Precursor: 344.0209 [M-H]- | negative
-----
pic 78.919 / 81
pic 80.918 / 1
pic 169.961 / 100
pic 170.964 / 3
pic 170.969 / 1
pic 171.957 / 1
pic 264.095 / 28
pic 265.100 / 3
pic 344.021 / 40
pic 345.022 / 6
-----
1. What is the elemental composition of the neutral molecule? C16H13BrFN3
2. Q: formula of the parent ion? C16H12BrFN3-
3. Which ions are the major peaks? 264.095 C16H11FN3-; 169.961 C6H5BrN-; 78.919 Br-
4. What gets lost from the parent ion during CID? BrH (hydrogen bromide) to 264.095
5. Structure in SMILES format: Fc1ccc(-c2n[nH]cc2CNc2ccc(Br)cc2)cc1
6. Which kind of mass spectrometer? Bruker timsTOF Pro 2
7. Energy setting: 20/40/60 eV combined
8. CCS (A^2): 175.7
